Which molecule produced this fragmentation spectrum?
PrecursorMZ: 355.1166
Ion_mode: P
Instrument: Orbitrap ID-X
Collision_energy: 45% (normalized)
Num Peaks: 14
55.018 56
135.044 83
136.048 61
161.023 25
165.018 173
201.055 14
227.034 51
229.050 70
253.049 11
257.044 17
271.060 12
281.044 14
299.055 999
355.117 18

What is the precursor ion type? [M+H]+
Computed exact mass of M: 354.1103
PRECURSOR_FORMULA: C20H19O6+
Which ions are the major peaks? 299.055 C16H11O6+; 229.050 C13H9O4+; 227.034 C13H7O4+; 135.044 C8H7O2+
Identify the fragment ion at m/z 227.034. C13H7O4+
Can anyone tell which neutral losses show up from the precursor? C4H8 (butene) to 299.055
What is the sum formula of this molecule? C20H18O6
Count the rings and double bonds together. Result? 12
Is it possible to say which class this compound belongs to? Phenylpropanoids and polyketides > Isoflavonoids
Predicted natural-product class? Shikimates and Phenylpropanoids; Isoflavonoids; Isoflavones
Groups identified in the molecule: phenol; benzene ring; prenyl
Enter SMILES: CC(C)=CCc1c(O)cc(O)c2c(=O)c(-c3ccc(O)cc3O)coc12
Known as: 2,3-Dehydrokievitone
